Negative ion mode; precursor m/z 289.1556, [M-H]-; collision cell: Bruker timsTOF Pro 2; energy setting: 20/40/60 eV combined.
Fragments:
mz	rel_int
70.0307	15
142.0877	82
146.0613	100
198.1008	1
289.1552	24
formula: C16H22N2O3
fragments: 146.0613 C9H8NO-, 142.0877 C7H12NO2-, 70.0307 C3H4NO-
groups: amide, benzene ring
smiles: CC(OCC1CC1)C(=O)NC(Cc1ccccc1)C(N)=O
